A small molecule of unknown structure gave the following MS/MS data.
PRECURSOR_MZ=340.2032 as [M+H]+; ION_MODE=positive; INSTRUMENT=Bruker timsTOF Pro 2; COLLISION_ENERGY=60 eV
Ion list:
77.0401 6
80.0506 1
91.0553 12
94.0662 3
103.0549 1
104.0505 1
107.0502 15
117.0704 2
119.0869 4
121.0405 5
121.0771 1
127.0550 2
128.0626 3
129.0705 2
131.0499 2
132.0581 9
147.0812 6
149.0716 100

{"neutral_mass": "339.1947", "precursor_ion": "C20H26N3O2+", "fragments": "149.0716 C8H9N2O+; 147.0812 C10H11O+; 132.0581 C7H6N3+; 107.0502 C7H7O+; 91.0553 C7H7+", "diagnostic_ions": "91.0553 = benzyl/tropylium; 77.0401 = phenyl", "formula": "C20H25N3O2", "rdbe": "10", "groups": "amide, benzene ring, pyrrolidine, pyrazole", "smiles": "CCOc1ccc(C2CCCN2C(=O)c2[nH]nc3c2CCCC3)cc1"}
